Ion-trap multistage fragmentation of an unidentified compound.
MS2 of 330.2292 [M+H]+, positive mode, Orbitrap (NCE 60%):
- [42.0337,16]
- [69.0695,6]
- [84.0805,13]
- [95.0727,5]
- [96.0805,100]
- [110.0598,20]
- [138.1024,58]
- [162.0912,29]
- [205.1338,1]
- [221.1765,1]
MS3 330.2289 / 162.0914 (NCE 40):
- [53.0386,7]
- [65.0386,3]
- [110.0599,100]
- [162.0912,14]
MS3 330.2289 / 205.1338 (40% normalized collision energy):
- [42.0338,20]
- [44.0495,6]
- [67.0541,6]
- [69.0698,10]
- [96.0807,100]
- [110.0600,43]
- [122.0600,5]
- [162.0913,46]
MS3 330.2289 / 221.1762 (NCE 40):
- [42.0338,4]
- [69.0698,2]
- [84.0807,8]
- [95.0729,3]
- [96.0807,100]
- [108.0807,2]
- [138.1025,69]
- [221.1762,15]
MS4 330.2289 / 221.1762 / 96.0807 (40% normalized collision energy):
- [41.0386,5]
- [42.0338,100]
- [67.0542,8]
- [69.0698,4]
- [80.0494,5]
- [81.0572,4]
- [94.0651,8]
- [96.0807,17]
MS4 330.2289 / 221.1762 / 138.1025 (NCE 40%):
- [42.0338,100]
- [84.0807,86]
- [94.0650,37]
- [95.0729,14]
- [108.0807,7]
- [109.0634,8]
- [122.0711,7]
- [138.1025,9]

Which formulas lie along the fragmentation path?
C18H28N5O+, minus C8H16N4 gives C10H12NO+
C18H28N5O+, minus C6H11N3 gives C12H17N2O+
C18H28N5O+, minus C6H7NO gives C12H21N4+, minus C6H11N3 gives C6H10N+
C18H28N5O+, minus C6H7NO gives C12H21N4+, minus C5H9N gives C7H12N3+
1. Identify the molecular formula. C18H27N5O
2. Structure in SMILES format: C1CN(Cc2nnc(C(C)C)n2C)CCC1Oc1ncccc1C
